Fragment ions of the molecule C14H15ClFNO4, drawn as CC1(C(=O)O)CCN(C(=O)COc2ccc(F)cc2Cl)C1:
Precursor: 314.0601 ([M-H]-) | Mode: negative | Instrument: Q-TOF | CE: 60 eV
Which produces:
89.003(19) <C6HO->,109.010(34) <C6H2FO->,128.072(7) <C6H10NO2->,144.986(100) <C6H3ClFO->
Ion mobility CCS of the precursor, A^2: 169.5
